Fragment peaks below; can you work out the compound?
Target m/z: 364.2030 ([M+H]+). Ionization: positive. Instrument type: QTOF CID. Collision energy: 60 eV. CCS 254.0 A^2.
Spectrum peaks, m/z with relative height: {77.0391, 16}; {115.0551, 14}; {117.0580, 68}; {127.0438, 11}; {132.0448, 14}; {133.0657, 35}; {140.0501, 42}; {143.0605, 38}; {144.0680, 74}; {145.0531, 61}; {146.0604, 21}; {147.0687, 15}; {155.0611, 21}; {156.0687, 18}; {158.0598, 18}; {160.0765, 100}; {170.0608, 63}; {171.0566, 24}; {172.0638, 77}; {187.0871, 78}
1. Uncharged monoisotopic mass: 363.1947
2. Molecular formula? C22H25N3O2
3. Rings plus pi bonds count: 12
4. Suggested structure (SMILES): COc1ccc(-c2n[nH]cc2CNCC2CCOC2c2ccccc2)cc1
